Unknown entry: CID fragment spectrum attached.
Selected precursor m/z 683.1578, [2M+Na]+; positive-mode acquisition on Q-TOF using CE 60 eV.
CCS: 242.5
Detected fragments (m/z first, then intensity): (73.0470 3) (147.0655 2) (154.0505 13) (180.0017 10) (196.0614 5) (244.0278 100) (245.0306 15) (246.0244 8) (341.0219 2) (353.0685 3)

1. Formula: C17H15FN2O2S
2. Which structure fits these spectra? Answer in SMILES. c1(CS(=O)Cc2cccc(F)c2)nc(-c2ccccc2C)no1
